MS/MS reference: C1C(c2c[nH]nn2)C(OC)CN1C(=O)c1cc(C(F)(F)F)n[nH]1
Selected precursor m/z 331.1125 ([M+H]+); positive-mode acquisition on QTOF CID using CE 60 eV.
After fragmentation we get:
high, 30-100%: 87.004, 114.999, 143.005 [C5HF2N2O+], 163.012 [C5H2F3N2O+] | mid, 5-30%: 80.050 [C5H6N+], 82.065 [C5H8N+], 92.050, 107.061, 108.069, 137.083 | low, 0-5%: 67.041 [C4H5N+], 68.050 [C4H6N+]
